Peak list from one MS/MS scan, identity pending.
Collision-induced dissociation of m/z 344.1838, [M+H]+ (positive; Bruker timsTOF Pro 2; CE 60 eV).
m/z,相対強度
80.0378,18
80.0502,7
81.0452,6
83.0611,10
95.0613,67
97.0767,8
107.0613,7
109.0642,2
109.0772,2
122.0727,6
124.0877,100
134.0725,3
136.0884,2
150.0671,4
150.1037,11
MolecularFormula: C16H21N7O2
Top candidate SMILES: CN(C)c1cnc(C(=O)NC2CCN(c3cc(C)nn3C)C2=O)cn1
